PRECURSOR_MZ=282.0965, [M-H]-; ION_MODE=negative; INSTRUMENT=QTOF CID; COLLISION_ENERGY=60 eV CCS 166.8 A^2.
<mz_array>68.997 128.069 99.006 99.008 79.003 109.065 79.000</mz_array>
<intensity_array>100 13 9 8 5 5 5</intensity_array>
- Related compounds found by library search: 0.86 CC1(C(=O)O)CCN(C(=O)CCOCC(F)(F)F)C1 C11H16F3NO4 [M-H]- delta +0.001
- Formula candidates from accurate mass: C11H16F3NO4 (+2.2 ppm), C12H12F3N5 (-2.5 ppm), C9H13N7O4 (+3.1 ppm), C7H15F2N7OS (+3.9 ppm); 23 CHNOPSFCl formulas within 10 ppm
- Molecular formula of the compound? C11H16F3NO4
- Seeing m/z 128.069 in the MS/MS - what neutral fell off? C7H6O4
- Predicted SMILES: O=C(O)C1CCN(C(=O)CCOCC(F)(F)F)CC1
